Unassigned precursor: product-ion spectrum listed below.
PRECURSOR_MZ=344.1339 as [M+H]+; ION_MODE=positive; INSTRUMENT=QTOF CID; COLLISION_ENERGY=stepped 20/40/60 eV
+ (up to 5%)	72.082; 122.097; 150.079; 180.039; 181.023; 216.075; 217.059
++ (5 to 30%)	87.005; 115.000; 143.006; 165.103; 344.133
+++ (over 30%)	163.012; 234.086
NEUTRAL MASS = 343.1256
PRECURSOR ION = C14H17F3N5O2+
FRAGMENTS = 234.086 C9H11F3N3O+, 163.012 C5H2F3N2O+
FORMULA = C14H16F3N5O2
RDBE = 8
GROUPS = amide, pyrazole, trifluoromethyl
NAME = N-[1-(3-cyclopropyl-1,2,4-oxadiazol-5-yl)-2-methylpropyl]-3-(trifluoromethyl)-1H-pyrazole-5-carboxamide
SMILES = O=C(NC(c1nc(C2CC2)no1)C(C)C)c1cc(C(F)(F)F)n[nH]1
